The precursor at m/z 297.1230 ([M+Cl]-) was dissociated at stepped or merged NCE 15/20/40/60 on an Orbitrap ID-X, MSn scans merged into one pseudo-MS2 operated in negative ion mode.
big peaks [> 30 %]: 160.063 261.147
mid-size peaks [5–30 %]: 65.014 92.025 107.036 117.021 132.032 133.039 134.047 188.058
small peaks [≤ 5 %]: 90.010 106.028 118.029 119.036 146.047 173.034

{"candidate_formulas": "C12H26N2S2 (-0.5 ppm), C12H18N6O (-2.3 ppm), C7H18F4N6 (+2.6 ppm), C11H22N2O5 (+2.8 ppm), C14H21F3O (-3.2 ppm); 6 CHNOPSFCl formulas within 5 ppm", "formula": "C12H18N6O", "rdbe": "7", "groups": "amide, imidazole, pyrimidine", "smiles": "CC(Nc1ncnc2nc[nH]c12)C(=O)NC(C)(C)C", "name": "N-tert-butyl-2-[(7H-purin-6-yl)amino]propanamide"}
